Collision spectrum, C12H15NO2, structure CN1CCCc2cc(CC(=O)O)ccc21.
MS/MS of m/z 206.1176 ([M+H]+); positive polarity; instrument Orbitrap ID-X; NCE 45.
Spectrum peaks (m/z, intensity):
abundant (30-100%): 146.0963,178.0862 | less abundant (5-30%): 191.0939 | low abundance (0-5%): 132.0806,133.0885,155.0728,160.1120,170.0963,206.1175
